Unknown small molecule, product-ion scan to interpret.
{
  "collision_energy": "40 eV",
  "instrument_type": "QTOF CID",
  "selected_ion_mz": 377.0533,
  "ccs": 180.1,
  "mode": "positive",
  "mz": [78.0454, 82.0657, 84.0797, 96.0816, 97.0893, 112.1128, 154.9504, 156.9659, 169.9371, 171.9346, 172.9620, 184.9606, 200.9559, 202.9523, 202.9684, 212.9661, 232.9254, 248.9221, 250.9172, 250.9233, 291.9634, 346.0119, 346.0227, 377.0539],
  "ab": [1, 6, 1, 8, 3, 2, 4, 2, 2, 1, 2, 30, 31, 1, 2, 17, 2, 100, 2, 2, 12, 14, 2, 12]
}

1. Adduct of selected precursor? [M+H]+
2. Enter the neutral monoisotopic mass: 376.0456
3. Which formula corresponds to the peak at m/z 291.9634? C9H11BrNO3S+
4. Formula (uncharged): C14H21BrN2O3S
5. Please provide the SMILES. c1cc(S(=O)(=O)N2CCCC(CNC)C2)cc(Br)c1OC
